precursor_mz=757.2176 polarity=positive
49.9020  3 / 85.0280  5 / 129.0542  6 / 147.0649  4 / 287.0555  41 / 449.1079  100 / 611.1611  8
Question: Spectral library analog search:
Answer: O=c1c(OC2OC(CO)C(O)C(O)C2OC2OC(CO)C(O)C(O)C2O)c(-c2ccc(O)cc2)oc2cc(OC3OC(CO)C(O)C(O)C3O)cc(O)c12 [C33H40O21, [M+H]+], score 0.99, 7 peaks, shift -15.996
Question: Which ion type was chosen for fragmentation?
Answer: [M+H]+
Question: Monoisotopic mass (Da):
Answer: 756.2113
Question: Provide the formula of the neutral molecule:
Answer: C33H40O20
Question: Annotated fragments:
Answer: 611.1611 C27H31O16+, 449.1079 C21H21O11+, 287.0555 C15H11O6+, 147.0649 C6H11O4+, 129.0542 C6H9O3+, 85.0280 C4H5O2+
Question: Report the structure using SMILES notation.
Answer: C1(CO)OC(Oc2cc(O)c3c(=O)c(OC4OC(CO)C(O)C(O)C4OC4OC(C)C(O)C(O)C4O)c(-c4ccc(O)cc4)oc3c2)C(O)C(O)C1O
Question: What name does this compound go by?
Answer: Kaempferol 3-O-neohesperidoside 7-O-glucoside
Question: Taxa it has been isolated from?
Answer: Blackstonia perfoliata, Allium ursinum, Allium neapolitanum
Question: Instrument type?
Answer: Orbitrap ID-X
Question: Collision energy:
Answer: 15% (normalized)
